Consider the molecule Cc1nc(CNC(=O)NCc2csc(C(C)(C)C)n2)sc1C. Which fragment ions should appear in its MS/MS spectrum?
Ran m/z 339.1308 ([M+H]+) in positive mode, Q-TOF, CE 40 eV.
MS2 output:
m_z:86.0182; int:4 | m_z:98.0060; int:10; annotation:C4H4NS+ | m_z:126.0376; int:100; annotation:C6H8NS+ | m_z:128.0333; int:5 | m_z:154.0689; int:41; annotation:C8H12NS+ | m_z:156.0654; int:2 | m_z:169.0434; int:7; annotation:C7H9N2OS+
Collision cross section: 181.1
